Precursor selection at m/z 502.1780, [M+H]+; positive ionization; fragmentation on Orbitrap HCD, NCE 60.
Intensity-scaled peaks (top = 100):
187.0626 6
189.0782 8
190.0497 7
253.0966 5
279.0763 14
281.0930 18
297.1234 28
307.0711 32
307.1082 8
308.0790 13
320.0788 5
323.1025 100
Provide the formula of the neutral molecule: C28H24FN3O5. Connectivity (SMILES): COc1cc2nccc(Oc3ccc(NC(=O)C4(C(=O)Nc5ccc(F)cc5)CC4)cc3)c2cc1OC. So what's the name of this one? Cabozantinib.
